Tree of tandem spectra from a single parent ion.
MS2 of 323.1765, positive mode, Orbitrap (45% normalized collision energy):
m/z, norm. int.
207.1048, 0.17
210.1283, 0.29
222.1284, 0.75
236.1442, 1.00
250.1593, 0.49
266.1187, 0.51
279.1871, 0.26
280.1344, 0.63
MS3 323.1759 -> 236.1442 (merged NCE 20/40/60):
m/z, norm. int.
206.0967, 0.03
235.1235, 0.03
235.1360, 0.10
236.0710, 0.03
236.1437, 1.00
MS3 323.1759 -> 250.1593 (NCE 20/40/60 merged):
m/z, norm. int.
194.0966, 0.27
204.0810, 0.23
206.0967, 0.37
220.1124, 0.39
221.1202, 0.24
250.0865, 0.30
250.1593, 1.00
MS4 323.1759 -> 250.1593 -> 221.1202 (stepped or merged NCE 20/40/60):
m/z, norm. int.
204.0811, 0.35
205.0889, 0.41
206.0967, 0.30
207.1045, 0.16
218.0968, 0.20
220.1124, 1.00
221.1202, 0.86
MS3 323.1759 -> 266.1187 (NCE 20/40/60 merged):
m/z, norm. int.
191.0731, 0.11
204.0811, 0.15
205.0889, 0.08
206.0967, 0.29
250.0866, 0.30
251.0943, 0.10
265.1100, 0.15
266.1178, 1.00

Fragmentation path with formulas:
C20H23N2O2+ -(C3H5NO2)-> C17H18N+
C20H23N2O2+ -(C2H3NO2)-> C18H20N+ -(C2H5)-> C16H15N+
C20H23N2O2+ -(C3H7N)-> C17H16NO2+
adduct	[M+H]+
formula	C20H22N2O2
smiles	CCC12C=C(C(=O)O)n3c4c(c5ccccc53)CCN(CCC1)C42
name	Apovincaminic acid
